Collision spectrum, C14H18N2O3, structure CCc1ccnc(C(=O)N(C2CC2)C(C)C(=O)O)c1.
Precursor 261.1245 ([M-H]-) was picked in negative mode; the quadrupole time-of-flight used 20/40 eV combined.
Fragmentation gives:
82.0655	36
92.0518	25
120.0801	38
148.0767	299
162.0907	53
187.1236	161
189.1018	133
189.1397	380
199.1249	133
215.1190	115
217.1327	84
261.1252	999
CCS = 163.3
